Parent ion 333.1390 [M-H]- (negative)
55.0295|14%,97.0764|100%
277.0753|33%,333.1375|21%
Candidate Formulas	C16H22N4O2S (-0.2 ppm), C11H25F3N4S2 (-3.0 ppm), C11H17F3N8O (-4.4 ppm); 26 CHNOPSFCl formulas within 5 ppm
Formula	C16H22N4O2S
Fragments	277.0753 C12H13N4O2S-
Smiles	CCCCn1c(CNC(=O)c2ccc(OC)cc2)nnc1SC
Instrument	Orbitrap ID-X
Collision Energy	NCE 30
